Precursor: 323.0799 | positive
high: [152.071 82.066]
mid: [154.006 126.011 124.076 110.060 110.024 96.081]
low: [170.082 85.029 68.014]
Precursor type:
[M+H]+
Possible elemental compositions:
C15H15ClN2O4 (+1.8 ppm), C14H15N2O5P (+2.4 ppm), C16H16ClFN2S (+6.0 ppm), C8H9F3N8O3 (-7.3 ppm); 86 CHNOPSFCl formulas within 10 ppm
Elemental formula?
C15H15ClN2O4
Can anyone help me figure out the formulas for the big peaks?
152.071 C8H10NO2+; 124.076 C7H10NO+; 110.060 C6H8NO+; 110.024 C5H4NO2+; 82.066 C5H8N+
Identify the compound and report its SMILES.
Cc1oc(C(C)C)nc1C(=O)Nc1cc(Cl)cc(C(=O)O)c1
Instrument:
Bruker timsTOF Pro 2
CE:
40 eV
